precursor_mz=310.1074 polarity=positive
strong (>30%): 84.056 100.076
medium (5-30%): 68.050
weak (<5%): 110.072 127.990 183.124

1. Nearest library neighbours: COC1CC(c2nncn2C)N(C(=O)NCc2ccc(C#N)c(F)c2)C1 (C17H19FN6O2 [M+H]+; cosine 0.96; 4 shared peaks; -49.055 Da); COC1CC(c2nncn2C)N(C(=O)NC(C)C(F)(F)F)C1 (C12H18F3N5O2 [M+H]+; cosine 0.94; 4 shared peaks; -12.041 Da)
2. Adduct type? [M+H]+
3. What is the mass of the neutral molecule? 309.0993
4. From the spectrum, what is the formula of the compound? C13H16ClN5O2
5. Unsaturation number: 8
6. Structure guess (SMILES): COC1CC(c2nncn2C)N(C(=O)c2cc(Cl)c[nH]2)C1
7. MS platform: Bruker timsTOF Pro 2
8. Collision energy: 40 eV
9. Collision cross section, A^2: 174.9
